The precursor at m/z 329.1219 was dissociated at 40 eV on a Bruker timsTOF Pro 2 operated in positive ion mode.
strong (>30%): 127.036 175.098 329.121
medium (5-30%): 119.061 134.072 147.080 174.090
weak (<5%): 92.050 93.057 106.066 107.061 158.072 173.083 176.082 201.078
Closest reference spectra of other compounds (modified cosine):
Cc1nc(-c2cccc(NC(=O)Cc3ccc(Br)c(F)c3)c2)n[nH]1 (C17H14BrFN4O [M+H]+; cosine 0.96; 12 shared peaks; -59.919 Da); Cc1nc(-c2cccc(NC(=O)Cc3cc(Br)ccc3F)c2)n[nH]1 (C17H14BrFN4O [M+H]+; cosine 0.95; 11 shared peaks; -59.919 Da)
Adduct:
[M+H]+
Top-ranked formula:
C17H14F2N4O
Product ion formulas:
127.036 C7H5F2+
functional_groups:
amide, benzene ring, aryl fluoride
Which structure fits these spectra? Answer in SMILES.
C(=O)(Cc1cc(F)ccc1F)Nc1cccc(-c2n[nH]c(C)n2)c1
